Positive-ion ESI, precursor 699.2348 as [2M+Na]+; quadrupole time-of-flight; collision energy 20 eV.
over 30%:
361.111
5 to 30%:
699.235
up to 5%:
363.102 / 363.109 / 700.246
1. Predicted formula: C12H20F2N4O3S
2. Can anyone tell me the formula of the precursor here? C24H40F4N8NaO6S2+
